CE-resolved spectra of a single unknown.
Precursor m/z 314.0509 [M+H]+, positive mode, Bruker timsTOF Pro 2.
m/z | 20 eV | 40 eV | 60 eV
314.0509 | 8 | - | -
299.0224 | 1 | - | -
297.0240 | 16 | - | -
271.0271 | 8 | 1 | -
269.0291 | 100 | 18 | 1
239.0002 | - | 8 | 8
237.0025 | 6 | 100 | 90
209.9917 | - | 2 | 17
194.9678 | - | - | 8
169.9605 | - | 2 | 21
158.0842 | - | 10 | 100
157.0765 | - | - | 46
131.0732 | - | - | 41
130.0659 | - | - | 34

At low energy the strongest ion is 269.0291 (C11H14BrN2O+), but at high energy 158.0842 (C10H10N2+) outgrows it.
Identify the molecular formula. C12H16BrN3O2
Enter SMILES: COC1CC(C(N)=O)N(c2cc(C)c(Br)cn2)C1
